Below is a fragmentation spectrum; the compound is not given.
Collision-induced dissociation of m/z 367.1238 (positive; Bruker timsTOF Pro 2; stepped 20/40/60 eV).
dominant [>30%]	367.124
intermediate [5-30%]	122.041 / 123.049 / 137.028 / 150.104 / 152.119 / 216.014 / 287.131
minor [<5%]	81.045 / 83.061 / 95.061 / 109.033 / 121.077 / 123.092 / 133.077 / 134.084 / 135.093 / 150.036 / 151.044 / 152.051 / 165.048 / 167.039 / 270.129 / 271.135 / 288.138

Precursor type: [M+H]+
Deduce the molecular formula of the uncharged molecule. C16H19FN4O3S
In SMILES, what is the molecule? CS(=O)(=O)Nc1ccc(F)cc1C(=O)N1CCCC(c2ccn[nH]2)C1
